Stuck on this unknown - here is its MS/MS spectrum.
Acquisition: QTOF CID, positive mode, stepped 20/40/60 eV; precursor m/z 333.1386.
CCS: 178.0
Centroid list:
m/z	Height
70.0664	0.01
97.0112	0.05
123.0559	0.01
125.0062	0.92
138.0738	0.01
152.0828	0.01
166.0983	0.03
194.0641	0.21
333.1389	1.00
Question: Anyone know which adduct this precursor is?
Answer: [M+H]+
Question: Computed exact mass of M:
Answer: 332.1307
Question: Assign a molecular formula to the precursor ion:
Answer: C16H21N4O2S+
Question: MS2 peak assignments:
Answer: 194.0641 C10H12NOS+; 125.0062 C6H5OS+; 97.0112 C5H5S+
Question: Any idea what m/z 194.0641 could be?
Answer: C10H12NOS+
Question: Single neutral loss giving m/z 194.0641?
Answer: C6H9N3O
Question: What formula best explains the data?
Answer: C16H20N4O2S
Question: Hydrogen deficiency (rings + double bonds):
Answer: 9
Question: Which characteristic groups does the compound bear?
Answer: amide; methoxy; aniline nitrogen; piperazine; thiophene; pyrimidine
Question: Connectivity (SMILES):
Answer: COc1nc(C)cc(N2CCN(C(=O)c3ccc(C)s3)CC2)n1
